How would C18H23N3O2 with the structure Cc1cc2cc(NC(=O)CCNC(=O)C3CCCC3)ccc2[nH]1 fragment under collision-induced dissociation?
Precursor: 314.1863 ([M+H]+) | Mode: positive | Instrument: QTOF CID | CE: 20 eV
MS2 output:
m/z	height
69.070	0.03
97.065	0.09
126.092	0.05
147.092	0.09
168.103	1.00
183.092	0.03
201.103	0.08
218.128	0.05
314.187	0.04
CCS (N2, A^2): 185.6
